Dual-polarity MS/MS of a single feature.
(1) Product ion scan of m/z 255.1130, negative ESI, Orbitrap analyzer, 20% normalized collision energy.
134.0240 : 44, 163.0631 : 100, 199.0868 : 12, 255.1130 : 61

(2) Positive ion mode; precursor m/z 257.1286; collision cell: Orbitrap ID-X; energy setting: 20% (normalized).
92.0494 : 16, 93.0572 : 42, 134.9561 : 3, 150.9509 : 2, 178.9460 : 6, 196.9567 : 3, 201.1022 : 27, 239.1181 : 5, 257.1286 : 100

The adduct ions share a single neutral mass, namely 256.1203 from 255.1130 as [M-H]-; 256.1213 from 257.1286 as [M+H]+.
Question: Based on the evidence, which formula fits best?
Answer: C15H16N2O2
Question: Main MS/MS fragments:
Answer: from the [M-H]- precursor, 199.0868 C12H11N2O-; 163.0631 C9H9NO2-; 134.0240 C7H4NO2-
Question: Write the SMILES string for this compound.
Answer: CCC(=O)Nc1cccc(OCc2cccnc2)c1
